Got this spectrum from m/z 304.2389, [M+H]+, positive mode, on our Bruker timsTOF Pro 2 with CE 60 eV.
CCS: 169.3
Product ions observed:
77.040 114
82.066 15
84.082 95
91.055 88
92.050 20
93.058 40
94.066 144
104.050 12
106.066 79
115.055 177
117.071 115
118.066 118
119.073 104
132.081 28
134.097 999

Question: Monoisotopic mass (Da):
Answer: 303.2311
Question: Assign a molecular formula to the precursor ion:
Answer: C18H30N3O+
Question: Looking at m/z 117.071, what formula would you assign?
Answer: C9H9+
Question: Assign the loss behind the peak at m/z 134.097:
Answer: C9H18N2O
Question: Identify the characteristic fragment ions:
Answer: 84.082 = tetrahydropyridinium (piperidine type); 77.040 = phenyl
Question: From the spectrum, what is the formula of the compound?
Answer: C18H29N3O
Question: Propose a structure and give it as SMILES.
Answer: CC(C)NC1CCCN(C(=O)C(C)(C)Nc2ccccc2)C1
